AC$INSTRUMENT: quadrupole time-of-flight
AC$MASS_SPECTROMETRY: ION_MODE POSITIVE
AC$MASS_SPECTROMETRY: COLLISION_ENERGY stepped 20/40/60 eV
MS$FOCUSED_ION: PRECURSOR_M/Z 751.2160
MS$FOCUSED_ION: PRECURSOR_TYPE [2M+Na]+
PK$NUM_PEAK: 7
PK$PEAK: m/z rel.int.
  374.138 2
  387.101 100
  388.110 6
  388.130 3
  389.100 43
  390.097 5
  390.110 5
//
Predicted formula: C17H21ClN4OS. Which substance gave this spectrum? N-[2-(4-chlorophenyl)ethyl]-2-{5H,6H,7H,8H,9H-[1,2,4]triazolo[4,3-a]azepin-3-ylsulfanyl}acetamide. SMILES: O=C(CSc1nnc2n1CCCCC2)NCCc1ccc(Cl)cc1.
